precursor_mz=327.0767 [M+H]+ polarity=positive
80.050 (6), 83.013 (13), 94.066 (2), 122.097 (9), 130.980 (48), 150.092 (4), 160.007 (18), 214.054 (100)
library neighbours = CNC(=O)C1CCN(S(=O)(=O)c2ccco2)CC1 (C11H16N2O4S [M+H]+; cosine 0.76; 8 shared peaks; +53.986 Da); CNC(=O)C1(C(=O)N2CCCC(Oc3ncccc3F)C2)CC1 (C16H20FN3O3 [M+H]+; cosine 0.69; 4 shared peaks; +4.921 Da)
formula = C12H14N4O5S
fragments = 214.054 C9H12NO3S+; 160.007 C5H6NO3S+; 130.980 C4H3O3S+; 80.050 C5H6N+
smiles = C1CCC(n2cc(C(=O)O)nn2)CN1S(=O)(=O)c1ccco1
instrument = Bruker timsTOF Pro 2
collision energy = 20/40/60 eV combined
ccs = 169.9
